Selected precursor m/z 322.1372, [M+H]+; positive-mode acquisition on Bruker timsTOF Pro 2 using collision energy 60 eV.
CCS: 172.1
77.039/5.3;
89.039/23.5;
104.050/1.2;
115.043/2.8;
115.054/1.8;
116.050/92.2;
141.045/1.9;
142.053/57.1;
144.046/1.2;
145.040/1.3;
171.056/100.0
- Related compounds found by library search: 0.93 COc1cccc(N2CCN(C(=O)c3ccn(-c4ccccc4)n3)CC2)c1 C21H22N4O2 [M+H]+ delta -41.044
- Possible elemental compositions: C11H20F5N3S (+0.4 ppm), C16H17F2N3O2 (+3.2 ppm), C10H20ClN7O3 (-5.3 ppm), C13H24ClN3O2S (+6.7 ppm); 40 CHNOPSFCl formulas within 10 ppm
- Which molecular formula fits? C16H17F2N3O2
- Which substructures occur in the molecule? amide; alcohol; benzene ring; piperidine; pyrazole
- Title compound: 4-(difluoromethyl)-1-(1-phenyl-1H-pyrazole-3-carbonyl)piperidin-4-ol
- SMILES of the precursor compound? O=C(c1ccn(-c2ccccc2)n1)N1CCC(O)(C(F)F)CC1
